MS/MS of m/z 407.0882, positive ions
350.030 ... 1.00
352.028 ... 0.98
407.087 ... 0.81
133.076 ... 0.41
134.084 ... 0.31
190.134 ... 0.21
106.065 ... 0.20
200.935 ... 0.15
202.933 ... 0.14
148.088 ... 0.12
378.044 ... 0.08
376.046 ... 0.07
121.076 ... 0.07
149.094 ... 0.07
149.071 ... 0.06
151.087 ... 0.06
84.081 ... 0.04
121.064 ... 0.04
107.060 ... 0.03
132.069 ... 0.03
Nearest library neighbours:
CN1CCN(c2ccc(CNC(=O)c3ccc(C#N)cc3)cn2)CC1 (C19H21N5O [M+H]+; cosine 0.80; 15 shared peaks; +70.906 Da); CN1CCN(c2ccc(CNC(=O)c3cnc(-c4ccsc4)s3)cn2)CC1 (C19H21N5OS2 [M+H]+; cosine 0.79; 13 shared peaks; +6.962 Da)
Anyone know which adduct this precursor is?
[M+H]+
Elemental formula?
C18H20BrFN4O
Top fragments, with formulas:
376.046 C17H16BrFN3O+, 350.030 C15H14BrFN3O+, 200.935 C7H3BrFO+, 190.134 C11H16N3+, 134.084 C8H10N2+, 133.076 C8H9N2+, 121.076 C7H9N2+, 84.081 C5H10N+
Proposed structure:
CN1CCN(c2ccc(CNC(=O)c3cc(Br)ccc3F)cn2)CC1
Instrument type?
Bruker timsTOF Pro 2
Which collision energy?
stepped 20/40/60 eV
CCS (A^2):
195.6
